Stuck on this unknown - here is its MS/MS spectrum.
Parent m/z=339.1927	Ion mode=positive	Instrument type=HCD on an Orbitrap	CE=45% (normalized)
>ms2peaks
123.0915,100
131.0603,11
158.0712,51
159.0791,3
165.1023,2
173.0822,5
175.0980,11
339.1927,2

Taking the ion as [M+H]+, the neutral mass is 339.1927 - 1.0073 = 338.1854 Da.
Formula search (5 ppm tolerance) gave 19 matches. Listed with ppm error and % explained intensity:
C18H22N6O -0.3 ppm, 100%
C10H24ClFN10 -1.1 ppm, 57%
C18H30N2S2 +1.1 ppm, 61%
C15H23FN6O2 -3.6 ppm, 100%
C17H26N2O5 +3.7 ppm, 62%
Fragment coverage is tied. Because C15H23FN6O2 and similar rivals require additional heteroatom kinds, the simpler C18H22N6O is chosen (-0.3 ppm; RDBE 11).
Annotated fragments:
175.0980 C9H11N4+, loss of C9H12N2O
173.0822 C9H9N4+, loss of C9H14N2O
158.0712 C9H8N3+, loss of C9H15N3O
131.0603 C8H7N2+, loss of C10H16N4O
123.0915 C7H11N2+, loss of C11H12N4O
Taken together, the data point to Cc1nn(C)c(C)c1CCC(=O)NCc1ccc(-n2ccnc2)nc1 (C18H22N6O).
